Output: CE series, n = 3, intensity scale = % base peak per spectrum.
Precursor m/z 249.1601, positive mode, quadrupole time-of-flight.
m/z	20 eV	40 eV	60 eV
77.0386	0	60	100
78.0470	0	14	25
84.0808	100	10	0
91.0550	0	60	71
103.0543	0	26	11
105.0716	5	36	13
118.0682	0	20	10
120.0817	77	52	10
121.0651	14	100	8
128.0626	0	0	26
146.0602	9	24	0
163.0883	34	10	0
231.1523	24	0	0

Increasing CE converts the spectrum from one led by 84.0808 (C5H10N+) to one led by 77.0386 (C6H5+).
Adduct: [M+H]+
Formula: C14H20N2O2
Smiles: CC1CC(NC(=O)NCc2cccc(CO)c2)C1
